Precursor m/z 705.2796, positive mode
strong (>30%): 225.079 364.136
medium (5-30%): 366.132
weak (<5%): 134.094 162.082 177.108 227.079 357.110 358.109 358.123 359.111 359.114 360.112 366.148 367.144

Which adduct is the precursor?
[2M+Na]+
Suggest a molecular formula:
C17H24FNO3S
Chemical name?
2-[(5-fluoro-2-methoxyphenyl)methanesulfinyl]-N-(4-methylcyclohexyl)acetamide
Write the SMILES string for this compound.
COc1ccc(F)cc1CS(=O)CC(=O)NC1CCC(C)CC1
Instrument:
Bruker timsTOF Pro 2
Which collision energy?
20/40/60 eV combined
Collision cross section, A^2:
269.9
